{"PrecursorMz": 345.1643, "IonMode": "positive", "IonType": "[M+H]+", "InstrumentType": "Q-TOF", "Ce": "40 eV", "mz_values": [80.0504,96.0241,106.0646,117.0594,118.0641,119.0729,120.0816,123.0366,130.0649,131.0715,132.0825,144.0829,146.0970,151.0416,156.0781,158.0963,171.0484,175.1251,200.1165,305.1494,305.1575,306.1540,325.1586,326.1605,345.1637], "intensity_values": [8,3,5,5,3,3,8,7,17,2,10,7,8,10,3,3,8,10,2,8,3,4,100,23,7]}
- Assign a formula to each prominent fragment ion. 325.1586 C17H18FN6+; 175.1251 C11H15N2+; 151.0416 C6H4FN4+; 132.0825 C9H10N+; 130.0649 C9H8N+
- Deduce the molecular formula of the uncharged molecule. C17H18F2N6
- Degrees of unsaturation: 11
- What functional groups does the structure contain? aniline nitrogen, pyridine
- Propose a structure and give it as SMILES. FC(F)c1nnc2ccc(N3CCCC(c4ccncc4)CC3)nn12
